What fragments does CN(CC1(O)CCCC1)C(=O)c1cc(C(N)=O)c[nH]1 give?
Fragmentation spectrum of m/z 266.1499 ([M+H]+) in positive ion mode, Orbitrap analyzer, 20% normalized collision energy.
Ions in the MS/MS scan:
high: 112.1120 [C7H14N+], 248.1395 [C13H18N3O2+]
mid: 168.0768 [C7H10N3O2+]
low: 266.1501 [C13H20N3O3+], 137.0347 [C6H5N2O2+], 130.1226 [C7H16NO+]
